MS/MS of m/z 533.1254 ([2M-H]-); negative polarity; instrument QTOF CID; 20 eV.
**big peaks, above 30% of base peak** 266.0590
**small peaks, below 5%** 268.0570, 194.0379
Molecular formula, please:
C13H14ClNO3
Molecular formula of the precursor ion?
C26H27Cl2N2O6-
Fragment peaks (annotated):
266.0590 C13H13ClNO3-
Tentative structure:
O=C(O)CCNC(=O)C1CC1c1ccccc1Cl
